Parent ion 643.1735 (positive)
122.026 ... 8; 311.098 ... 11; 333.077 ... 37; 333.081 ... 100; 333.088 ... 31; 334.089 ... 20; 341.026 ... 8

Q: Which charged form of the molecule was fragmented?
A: [2M+Na]+
Q: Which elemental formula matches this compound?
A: C15H13F3N2O2
Q: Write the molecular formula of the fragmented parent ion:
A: C30H26F6N4NaO4+
Q: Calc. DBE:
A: 9
Q: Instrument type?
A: Bruker timsTOF Pro 2
Q: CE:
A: 40 eV
